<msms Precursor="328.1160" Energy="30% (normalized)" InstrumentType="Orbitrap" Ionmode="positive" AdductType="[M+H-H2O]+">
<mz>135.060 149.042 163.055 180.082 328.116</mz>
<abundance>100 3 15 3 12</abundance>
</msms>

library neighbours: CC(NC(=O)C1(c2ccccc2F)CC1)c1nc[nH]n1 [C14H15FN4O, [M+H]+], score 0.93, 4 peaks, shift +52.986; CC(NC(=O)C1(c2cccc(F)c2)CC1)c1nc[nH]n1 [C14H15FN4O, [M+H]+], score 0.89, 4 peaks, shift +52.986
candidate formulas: C14H21ClFN5S (+0.8 ppm), C19H20FNO2S (-1.7 ppm), C14H23F4NS2 (-4.4 ppm); 33 CHNOPSFCl formulas within 5 ppm
formula: C19H20FNO2S
fragments: 180.082 C10H11FNO+; 163.055 C10H8FO+; 149.042 C9H9S+; 135.060 C9H8F+
groups: amide, alcohol, benzene ring, thiophene, aryl fluoride
smiles: O=C(NCC1(O)CCCc2sccc21)C1(c2ccc(F)cc2)CC1
